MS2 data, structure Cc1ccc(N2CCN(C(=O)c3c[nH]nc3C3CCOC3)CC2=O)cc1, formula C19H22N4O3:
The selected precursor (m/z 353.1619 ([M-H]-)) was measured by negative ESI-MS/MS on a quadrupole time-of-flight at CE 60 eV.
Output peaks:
{65.9983, 4} <C3NO->
{70.0295, 3} <C3H4NO->
{106.0661, 100} <C7H8N->
{107.0617, 66} <C6H7N2->
{121.0412, 34} <C6H5N2O->
{131.0627, 4} <C8H7N2->
{132.0807, 3} <C9H10N->
{133.0391, 6}
{135.0571, 16} <C7H7N2O->
{136.0265, 3} <C6H4N2O2->
{137.0716, 9} <C7H9N2O->
{162.0670, 7} <C8H8N3O->
{174.0665, 3} <C9H8N3O->
{189.0552, 4}
{189.1042, 4} <C11H13N2O->
{189.1094, 5}
CCS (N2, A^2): 194.8
